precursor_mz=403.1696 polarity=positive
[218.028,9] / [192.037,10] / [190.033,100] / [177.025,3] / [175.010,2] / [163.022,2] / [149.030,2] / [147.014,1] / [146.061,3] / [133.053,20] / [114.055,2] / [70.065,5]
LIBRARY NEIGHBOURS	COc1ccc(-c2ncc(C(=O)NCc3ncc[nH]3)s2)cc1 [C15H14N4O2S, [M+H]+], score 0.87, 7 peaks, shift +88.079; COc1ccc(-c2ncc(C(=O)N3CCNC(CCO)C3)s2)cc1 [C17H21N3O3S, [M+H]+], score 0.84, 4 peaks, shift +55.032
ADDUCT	[M+H]+
NEUTRAL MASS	402.1613
CANDIDATE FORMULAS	C14H26N8O2S2 (+0.8 ppm), C21H26N2O4S (+2.5 ppm), C16H30ClF2N2O3P (-6.8 ppm); 133 CHNOPSFCl formulas within 10 ppm
FORMULA	C21H26N2O4S
SMILES	COc1ccc(-c2ncc(C(=O)N3CCCC3C3COCCC3(C)O)s2)cc1
INSTRUMENT	Bruker timsTOF Pro 2
COLLISION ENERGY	60 eV
CCS	199.5
